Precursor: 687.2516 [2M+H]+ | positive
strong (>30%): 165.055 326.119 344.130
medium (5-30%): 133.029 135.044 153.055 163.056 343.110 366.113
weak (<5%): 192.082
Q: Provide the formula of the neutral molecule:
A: C19H18FNO4
Q: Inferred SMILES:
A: COc1ccc(CNC(=O)C2CC2c2cccc(F)c2)cc1C(=O)O
Q: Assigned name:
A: 5-({[2-(3-fluorophenyl)cyclopropyl]formamido}methyl)-2-methoxybenzoic acid
Q: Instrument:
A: Bruker timsTOF Pro 2
Q: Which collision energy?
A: stepped 20/40/60 eV
Q: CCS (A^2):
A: 245.1
